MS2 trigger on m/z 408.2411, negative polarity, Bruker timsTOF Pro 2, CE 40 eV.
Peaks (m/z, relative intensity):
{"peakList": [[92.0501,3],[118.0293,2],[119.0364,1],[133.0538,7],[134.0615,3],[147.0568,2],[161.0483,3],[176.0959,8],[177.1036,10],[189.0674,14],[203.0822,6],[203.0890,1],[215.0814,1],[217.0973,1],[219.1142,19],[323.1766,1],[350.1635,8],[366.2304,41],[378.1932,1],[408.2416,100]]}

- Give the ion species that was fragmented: [M-H]-
- what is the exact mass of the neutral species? 409.2478
- Predicted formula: C23H31N5O2
- Fragmentation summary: 366.2304 C21H28N5O-; 350.1635 C19H20N5O2-; 219.1142 C12H15N2O2-; 203.0822 C11H11N2O2-; 189.0674 C10H9N2O2-; 177.1036 C10H13N2O-; 92.0501 C6H6N-
- What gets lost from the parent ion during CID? C2H2O (ketene) to 366.2304
- Molecular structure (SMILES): CCCN(C(=O)c1ccc(NC(C)=O)cc1)C1CCN(c2cc(C)nc(C)n2)CC1
- Molecule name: N-[1-(2,6-dimethylpyrimidin-4-yl)piperidin-4-yl]-4-acetamido-N-propylbenzamide
